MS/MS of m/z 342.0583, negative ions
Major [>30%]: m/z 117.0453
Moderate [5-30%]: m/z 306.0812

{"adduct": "[M+Cl]-", "formula": "C16H13N5S", "fragments": "306.0812 C16H12N5S-; 117.0453 C7H5N2-", "smiles": "c1(Nc2nnc(Cn3cnc4ccccc43)s2)ccccc1", "name": "5-(1H-benzimidazol-1-ylmethyl)-N-phenyl-1,3,4-thiadiazol-2-amine", "instrument": "Orbitrap ID-X", "collision_energy": "NCE 20%"}
